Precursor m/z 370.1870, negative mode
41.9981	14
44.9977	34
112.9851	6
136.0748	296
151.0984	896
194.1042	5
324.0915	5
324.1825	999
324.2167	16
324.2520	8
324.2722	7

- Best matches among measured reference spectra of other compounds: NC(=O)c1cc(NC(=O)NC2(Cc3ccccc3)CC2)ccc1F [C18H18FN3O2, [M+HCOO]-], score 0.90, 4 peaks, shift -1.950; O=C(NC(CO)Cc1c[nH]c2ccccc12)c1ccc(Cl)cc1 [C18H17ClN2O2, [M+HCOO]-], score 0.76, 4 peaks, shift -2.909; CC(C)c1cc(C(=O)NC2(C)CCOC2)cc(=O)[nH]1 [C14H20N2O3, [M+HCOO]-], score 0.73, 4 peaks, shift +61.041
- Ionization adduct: [M+HCOO]-
- Give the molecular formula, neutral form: C18H23N5O
- Enter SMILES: Cc1cc(NC(=O)NC2Cc3ccccc3C2C)c(N(C)C)nn1
- Which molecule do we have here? rac-1-[3-(dimethylamino)-6-methylpyridazin-4-yl]-3-[(1R,2S)-1-methyl-2,3-dihydro-1H-inden-2-yl]urea
- Instrument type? Orbitrap ID-X
- Which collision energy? NCE 15/20/60 merged
